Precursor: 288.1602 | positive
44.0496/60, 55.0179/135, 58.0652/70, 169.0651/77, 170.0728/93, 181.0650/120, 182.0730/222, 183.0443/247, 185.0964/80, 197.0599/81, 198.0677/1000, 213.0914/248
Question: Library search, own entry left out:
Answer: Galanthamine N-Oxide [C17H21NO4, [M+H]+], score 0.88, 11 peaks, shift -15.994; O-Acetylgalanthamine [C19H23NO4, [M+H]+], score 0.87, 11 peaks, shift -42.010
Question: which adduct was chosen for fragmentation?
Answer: [M+H]+
Question: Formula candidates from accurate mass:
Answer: C14H22FNO4 (-1.3 ppm), C8H23FN5O3P (+2.3 ppm), C17H21NO3 (+2.7 ppm), C15H23F2NS (+3.5 ppm); 9 CHNOPSFCl formulas within 5 ppm
Question: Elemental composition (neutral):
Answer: C17H21NO3
Question: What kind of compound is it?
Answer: Amaryllidaceae alkaloids / Galanthamine-type amaryllidaceae alkaloids
Question: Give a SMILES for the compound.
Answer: COc1ccc2c3c1OC1CC(O)C=CC31CCN(C)C2
Question: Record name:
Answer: galanthamine
Question: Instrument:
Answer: Orbitrap ID-X
Question: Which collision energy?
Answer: NCE 60%
